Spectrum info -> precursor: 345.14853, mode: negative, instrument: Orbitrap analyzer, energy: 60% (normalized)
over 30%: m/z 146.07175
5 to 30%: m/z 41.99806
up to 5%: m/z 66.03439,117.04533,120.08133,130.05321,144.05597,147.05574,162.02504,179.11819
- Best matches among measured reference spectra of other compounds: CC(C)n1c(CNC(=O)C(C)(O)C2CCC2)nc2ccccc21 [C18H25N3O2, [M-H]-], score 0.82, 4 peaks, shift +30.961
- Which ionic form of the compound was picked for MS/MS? [M+Cl]-
- What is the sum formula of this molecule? C18H22N4O
- Main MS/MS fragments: 146.07175 C8H8N3-, 117.04533 C7H5N2-, 66.03439 C4H4N-, 41.99806 CNO-
- Rings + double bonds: 10
- Compound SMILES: CC(C)CC(C(=O)NCc1nc2ccccc2[nH]1)n1cccc1
- Compound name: N-(1H-benzimidazol-2-ylmethyl)-4-methyl-2-(1H-pyrrol-1-yl)pentanamide
